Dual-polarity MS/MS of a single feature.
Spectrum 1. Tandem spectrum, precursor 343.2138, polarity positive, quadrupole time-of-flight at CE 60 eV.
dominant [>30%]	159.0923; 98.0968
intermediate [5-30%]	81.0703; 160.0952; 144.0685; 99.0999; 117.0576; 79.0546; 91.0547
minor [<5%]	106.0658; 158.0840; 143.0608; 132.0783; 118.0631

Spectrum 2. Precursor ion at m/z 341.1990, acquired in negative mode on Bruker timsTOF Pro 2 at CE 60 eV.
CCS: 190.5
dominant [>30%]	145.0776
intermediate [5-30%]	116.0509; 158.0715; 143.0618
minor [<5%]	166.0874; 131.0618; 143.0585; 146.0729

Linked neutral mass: 342.2065 from 343.2138 as [M+H]+; 342.2063 from 341.1990 as [M-H]-
Formula	C19H26N4O2
Fragments	from the [M-H]- precursor, 166.0874 C9H12NO2-; 158.0715 C9H8N3-; 145.0776 C9H9N2-; 143.0618 C9H7N2-; 116.0509 C8H6N-
Smiles	CC(=O)NC1(C(=O)NCc2nc3cc(C)ccc3n2C)CCCCC1
